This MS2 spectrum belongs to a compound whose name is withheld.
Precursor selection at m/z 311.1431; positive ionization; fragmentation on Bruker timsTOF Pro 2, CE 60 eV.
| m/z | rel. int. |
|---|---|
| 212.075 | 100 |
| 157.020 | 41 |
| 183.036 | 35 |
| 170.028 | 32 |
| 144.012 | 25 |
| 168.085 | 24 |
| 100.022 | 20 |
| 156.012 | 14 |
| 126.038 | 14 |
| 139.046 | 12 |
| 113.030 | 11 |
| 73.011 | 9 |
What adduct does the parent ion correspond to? [M+H]+. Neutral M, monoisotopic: 310.1351. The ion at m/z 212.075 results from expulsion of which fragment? C5H9NO. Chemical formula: C15H22N2O3S. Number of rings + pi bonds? 6. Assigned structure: Cc1nc(C2CCCC2)sc1C(=O)OCC(=O)NC(C)C.
